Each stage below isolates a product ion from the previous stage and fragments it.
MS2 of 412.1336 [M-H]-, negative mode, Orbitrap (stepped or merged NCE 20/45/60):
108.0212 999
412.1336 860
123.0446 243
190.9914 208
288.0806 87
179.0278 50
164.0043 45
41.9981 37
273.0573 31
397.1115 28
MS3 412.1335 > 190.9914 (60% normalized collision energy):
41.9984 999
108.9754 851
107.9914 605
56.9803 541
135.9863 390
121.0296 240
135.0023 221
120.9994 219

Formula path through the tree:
C21H22N3O4S- -(C13H19NO2)-> C8H3N2O2S-
formula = C21H23N3O4S
smiles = O(c1ccc(OC)cc1)C1CCN(C(=O)Nc2nc3c(OC)cccc3s2)CC1
